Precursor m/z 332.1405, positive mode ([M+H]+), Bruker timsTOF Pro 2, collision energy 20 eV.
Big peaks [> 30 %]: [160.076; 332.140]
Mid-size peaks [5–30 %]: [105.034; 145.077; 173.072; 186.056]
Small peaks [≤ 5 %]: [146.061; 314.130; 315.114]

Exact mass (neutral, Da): 331.1321
Which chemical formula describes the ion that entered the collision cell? C20H18N3O2+
Which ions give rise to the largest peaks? 186.056 C11H8NO2+, 173.072 C10H9N2O+, 160.076 C10H10NO+, 145.077 C9H9N2+
The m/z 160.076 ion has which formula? C10H10NO+
What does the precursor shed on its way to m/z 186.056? C9H10N2
Molecular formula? C20H17N3O2
Q: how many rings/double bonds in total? 14
Which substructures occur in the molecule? amide, benzene ring, indole
Which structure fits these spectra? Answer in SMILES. Cc1cc2cc(NC(=O)c3c(C)noc3-c3ccccc3)ccc2[nH]1
